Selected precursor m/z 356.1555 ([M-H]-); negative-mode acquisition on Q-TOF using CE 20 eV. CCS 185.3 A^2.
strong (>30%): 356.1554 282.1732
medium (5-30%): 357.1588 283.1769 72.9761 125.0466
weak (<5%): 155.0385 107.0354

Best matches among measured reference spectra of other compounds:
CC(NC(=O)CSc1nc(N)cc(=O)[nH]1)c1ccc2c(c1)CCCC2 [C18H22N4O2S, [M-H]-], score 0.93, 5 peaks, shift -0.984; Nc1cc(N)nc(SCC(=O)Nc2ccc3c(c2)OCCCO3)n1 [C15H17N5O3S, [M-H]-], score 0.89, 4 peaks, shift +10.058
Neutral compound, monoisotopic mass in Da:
357.1623
What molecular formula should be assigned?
C18H23N5OS
Molecular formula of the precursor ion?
C18H22N5OS-
Can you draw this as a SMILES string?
CC(NC(=O)CSc1nc(N)cc(N)n1)c1ccc2c(c1)CCCC2
